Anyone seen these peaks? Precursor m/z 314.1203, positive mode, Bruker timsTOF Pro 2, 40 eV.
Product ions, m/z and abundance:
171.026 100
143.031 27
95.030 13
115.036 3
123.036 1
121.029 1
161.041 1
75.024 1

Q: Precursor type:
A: [M+H]+
Q: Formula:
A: C15H17F2NO4
Q: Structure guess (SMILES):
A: COC(=O)C1CCN(C(=O)c2cccc(OC(F)F)c2)CC1
